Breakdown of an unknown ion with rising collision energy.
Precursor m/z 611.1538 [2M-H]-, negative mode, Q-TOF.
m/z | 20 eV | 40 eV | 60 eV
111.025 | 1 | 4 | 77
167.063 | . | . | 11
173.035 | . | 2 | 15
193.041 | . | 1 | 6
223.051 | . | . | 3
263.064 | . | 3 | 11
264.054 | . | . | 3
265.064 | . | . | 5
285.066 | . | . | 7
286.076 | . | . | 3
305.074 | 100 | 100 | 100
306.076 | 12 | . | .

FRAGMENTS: 305.074 C15H11F2N2O3-; 263.064 C13H9F2N2O2-; 167.063 C8H8FN2O-; 111.025 C6H4FO-
FORMULA: C15H12F2N2O3
SMILES: CC(=O)Nc1cc(NC(=O)c2ccc(O)cc2F)ccc1F
